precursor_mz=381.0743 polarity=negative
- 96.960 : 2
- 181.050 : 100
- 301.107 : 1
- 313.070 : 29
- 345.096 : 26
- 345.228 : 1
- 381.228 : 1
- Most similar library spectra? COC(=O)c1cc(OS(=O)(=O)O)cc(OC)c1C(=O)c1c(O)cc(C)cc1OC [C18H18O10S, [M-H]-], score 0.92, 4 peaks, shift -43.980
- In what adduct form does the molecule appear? [M+Cl]-
- Give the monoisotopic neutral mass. 346.1053
- what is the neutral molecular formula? C18H18O7
- What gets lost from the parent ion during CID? ClH (hydrogen chloride) to 345.096
- Any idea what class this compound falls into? Benzenoids > Benzene and substituted derivatives > Benzophenones
- Any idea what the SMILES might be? COC(=O)c1cc(O)cc(OC)c1C(=O)c1c(O)cc(C)cc1OC
- Compound: Monomethylsulochrin
- Instrument: Orbitrap ID-X
- Energy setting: 20% (normalized)
